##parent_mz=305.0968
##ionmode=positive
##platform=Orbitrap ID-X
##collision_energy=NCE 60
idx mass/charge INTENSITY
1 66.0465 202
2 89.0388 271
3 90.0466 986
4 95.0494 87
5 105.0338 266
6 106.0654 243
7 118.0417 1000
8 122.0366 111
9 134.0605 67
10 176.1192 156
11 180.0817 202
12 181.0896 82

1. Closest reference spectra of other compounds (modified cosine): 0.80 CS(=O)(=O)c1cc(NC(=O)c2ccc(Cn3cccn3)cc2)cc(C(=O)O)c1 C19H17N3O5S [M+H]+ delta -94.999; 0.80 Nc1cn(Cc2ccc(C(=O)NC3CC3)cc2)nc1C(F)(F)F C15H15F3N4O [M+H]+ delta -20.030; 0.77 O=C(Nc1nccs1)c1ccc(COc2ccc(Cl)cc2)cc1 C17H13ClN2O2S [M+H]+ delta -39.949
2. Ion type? [M+H]+
3. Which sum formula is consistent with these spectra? C15H16N2O3S
4. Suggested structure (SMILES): CS(=O)(=O)c1ccc(NCc2ccc(C(N)=O)cc2)cc1
